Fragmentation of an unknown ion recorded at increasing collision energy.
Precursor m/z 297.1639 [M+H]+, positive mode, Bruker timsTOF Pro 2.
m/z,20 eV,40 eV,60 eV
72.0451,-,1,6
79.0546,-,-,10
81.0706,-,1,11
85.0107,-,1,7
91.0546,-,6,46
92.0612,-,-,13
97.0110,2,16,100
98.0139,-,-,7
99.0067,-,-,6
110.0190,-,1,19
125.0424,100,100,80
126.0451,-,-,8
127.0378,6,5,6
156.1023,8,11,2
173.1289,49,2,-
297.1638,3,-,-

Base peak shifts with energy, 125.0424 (C7H9S+) first, then 97.0110 (C5H5S+) at the top of the ramp.
Assigned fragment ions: 173.1289 C8H17N2O2+, 156.1023 C8H14NO2+, 125.0424 C7H9S+, 110.0190 C6H6S+, 97.0110 C5H5S+, 81.0706 C6H9+
So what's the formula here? C15H24N2O2S
Best-matching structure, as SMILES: Cc1ccc(C(C)NCC2CCC(C(=O)N(C)C)O2)s1
